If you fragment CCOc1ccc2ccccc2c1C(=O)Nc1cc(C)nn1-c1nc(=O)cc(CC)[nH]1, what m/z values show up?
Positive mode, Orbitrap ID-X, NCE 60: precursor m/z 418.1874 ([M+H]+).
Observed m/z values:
115.0542 6 C9H7+
143.0491 9 C10H7O+
171.0442 100 C11H7O2+
181.0649 10 C13H9O+
199.0755 7 C13H11O2+
